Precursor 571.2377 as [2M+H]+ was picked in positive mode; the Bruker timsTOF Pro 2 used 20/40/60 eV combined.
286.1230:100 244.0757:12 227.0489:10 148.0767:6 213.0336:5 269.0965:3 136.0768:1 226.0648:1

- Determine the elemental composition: C12H19N3O3S
- Main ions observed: 148.0767 C9H10NO+
- What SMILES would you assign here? CC(C)N(C)C(=O)c1ccc(CNS(N)(=O)=O)cc1
- What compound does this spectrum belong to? N-methyl-N-(propan-2-yl)-4-[(sulfamoylamino)methyl]benzamide
